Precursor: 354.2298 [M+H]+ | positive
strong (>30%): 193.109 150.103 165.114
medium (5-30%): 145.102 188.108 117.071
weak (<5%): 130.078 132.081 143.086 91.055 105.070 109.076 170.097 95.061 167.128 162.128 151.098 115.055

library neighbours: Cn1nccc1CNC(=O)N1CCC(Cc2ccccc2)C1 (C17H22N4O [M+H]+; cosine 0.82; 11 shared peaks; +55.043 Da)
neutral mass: 353.2216
candidate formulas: C17H28FN5O2 (-0.5 ppm), C20H27N5O (+2.7 ppm), C16H32FNO6 (+3.3 ppm), C14H29F2N5O3 (-3.7 ppm); 21 CHNOPSFCl formulas within 10 ppm
formula: C20H27N5O
diagnostic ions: 91.055 = benzyl/tropylium
smiles: CCC1c2ccccc2CCN1C(=O)NCc1cc(C)nc(N(C)C)n1
name: N-{[2-(dimethylamino)-6-methylpyrimidin-4-yl]methyl}-1-ethyl-1,2,3,4-tetrahydroisoquinoline-2-carboxamide
instrument: Bruker timsTOF Pro 2
collision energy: 40 eV
ccs: 190.7
